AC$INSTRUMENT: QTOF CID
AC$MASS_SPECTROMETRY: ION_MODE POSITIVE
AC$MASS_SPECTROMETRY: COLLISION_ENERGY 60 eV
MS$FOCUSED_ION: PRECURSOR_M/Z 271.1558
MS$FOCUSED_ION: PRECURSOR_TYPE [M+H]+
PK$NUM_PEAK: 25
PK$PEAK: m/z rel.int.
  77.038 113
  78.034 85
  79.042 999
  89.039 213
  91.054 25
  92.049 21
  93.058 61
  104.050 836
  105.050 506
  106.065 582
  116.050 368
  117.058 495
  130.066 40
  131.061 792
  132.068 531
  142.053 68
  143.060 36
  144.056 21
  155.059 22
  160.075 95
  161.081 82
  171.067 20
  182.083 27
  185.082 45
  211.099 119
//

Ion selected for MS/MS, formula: C15H19N4O+. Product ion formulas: 211.099 C12H11N4+, 106.065 C7H8N+, 79.042 C5H5N+. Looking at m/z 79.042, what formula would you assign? C5H5N+. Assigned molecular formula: C15H18N4O. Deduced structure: O=C(CC1CCCC1)Nc1cc(-c2ccncc2)n[nH]1. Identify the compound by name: 2-cyclopentyl-N-[3-(pyridin-4-yl)-1H-pyrazol-5-yl]acetamide.
